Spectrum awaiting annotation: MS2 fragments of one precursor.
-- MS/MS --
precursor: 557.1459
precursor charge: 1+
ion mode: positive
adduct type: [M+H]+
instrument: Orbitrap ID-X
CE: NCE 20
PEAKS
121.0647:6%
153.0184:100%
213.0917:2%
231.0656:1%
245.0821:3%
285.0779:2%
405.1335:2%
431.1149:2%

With [M+H]+ as the ion type, we get M = 557.1459 - 1.0073 = 556.1386.
Note: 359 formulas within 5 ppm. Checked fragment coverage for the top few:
C29H29FO6S2 -0.6 ppm, 100%
C32H20N4O6 +0.6 ppm, 100%
C25H20N10O4S -0.6 ppm, 100%
C31H24O10 +3.0 ppm, 100%
Result: C31H24O10 (+3.0 ppm, RDBE 20). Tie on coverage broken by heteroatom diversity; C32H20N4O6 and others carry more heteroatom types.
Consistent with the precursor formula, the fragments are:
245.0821 C14H13O4+, loss of C17H12O6
153.0184 C7H5O4+, loss of C24H20O6
121.0647 C8H9O+, loss of C23H16O9
Fragments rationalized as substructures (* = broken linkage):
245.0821 *c1c(O)cc(O)cc1OC(*)c1ccc(OC)cc1
121.0647 *C(*)c1ccc(OC)cc1
From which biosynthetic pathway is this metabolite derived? Shikimates and Phenylpropanoids / Flavonoids / Flavanones
Solution: Sikokianin C (C31H24O10), SMILES COc1ccc(C2Oc3cc(O)cc(O)c3C(=O)C2C2C(=O)c3c(O)cc(O)cc3OC2c2ccc(O)cc2)cc1.
